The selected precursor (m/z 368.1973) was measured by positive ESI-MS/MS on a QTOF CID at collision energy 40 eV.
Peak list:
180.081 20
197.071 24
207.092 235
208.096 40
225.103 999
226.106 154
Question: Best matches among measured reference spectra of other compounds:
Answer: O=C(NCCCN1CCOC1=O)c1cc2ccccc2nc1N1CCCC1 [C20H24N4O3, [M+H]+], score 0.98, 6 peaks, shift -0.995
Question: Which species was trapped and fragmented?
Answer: [M+H]+
Question: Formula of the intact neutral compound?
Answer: C21H25N3O3
Question: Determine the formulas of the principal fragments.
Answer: 225.103 C14H13N2O+; 207.092 C14H11N2+
Question: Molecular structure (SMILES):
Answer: O=C(NC1CCC(C(=O)O)CC1)c1cc2ccccc2nc1N1CCCC1
